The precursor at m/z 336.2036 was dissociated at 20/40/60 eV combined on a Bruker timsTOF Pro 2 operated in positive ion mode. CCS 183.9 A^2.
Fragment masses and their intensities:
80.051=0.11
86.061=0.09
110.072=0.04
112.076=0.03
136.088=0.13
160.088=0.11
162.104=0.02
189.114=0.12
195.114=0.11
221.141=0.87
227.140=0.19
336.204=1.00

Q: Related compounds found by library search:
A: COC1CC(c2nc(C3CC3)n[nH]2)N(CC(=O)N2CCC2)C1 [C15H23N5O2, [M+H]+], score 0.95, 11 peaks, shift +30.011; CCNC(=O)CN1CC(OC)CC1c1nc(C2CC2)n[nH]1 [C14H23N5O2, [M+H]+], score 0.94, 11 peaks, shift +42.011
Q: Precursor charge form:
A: [M+H]+
Q: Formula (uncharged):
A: C16H25N5O3
Q: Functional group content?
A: amide, methoxy, tertiary amine, morpholine, pyrrolidine
Q: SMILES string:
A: COC1CC(c2nc(C3CC3)n[nH]2)N(CC(=O)N2CCOCC2)C1
